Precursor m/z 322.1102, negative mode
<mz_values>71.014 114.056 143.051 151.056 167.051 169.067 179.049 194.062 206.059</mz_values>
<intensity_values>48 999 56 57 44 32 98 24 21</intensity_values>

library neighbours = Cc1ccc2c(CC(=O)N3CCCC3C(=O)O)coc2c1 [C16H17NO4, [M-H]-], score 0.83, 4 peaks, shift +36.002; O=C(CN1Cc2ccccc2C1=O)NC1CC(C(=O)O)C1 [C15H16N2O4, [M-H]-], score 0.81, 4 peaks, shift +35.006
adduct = [M-H]-
formula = C19H17NO4
rdbe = 12
groups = carboxylic acid; amide; benzene ring; furan
smiles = O=C(Cc1cc2c(ccc3ccccc32)o1)NC1CC(C(=O)O)C1
name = (1s,3s)-3-(2-{naphtho[2,1-b]furan-2-yl}acetamido)cyclobutane-1-carboxylic acid
instrument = Bruker timsTOF Pro 2
collision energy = 60 eV
ccs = 187.6
